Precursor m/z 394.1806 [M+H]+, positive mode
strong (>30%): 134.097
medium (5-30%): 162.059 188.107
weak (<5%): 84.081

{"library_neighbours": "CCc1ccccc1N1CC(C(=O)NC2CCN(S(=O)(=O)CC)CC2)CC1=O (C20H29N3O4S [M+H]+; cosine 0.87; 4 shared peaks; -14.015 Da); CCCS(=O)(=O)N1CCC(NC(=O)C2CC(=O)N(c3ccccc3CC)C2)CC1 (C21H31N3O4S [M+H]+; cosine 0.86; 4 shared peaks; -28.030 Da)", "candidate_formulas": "C10H28ClN7O7 (-1.4 ppm), C19H27N3O4S (+2.8 ppm), C15H29FN5O2PS (-7.7 ppm); 90 CHNOPSFCl formulas within 10 ppm", "formula": "C19H27N3O4S", "precursor_ion": "C19H28N3O4S+", "smiles": "Cc1cccc(N2CC(C(=O)NC3CCN(S(C)(=O)=O)CC3)CC2=O)c1C", "name": "1-(2,3-dimethylphenyl)-N-(1-methanesulfonylpiperidin-4-yl)-5-oxopyrrolidine-3-carboxamide", "instrument": "Bruker timsTOF Pro 2", "collision_energy": "40 eV", "ccs": "188.8"}
